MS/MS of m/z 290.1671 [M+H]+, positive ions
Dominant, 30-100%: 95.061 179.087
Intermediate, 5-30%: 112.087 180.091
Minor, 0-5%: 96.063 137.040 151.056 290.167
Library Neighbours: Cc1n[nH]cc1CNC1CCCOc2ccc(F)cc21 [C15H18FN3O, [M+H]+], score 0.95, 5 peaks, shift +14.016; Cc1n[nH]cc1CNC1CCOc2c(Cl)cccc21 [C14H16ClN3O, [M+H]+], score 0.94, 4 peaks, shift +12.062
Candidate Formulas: C16H20FN3O (+2.7 ppm), C16H23N3S (-5.0 ppm), C19H19N3 (+6.7 ppm), C11H23N5O2S (+8.9 ppm); 13 CHNOPSFCl formulas within 10 ppm
Formula: C16H20FN3O
Fragments: 179.087 C11H12FO+, 112.087 C5H10N3+, 95.061 C5H7N2+
Groups: secondary amine; benzene ring; imidazole; aryl fluoride
Smiles: Cn1cnc(CNC2CC(C)(C)Oc3ccc(F)cc32)c1
Instrument: Bruker timsTOF Pro 2
Collision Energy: 20 eV
Ccs: 165.3
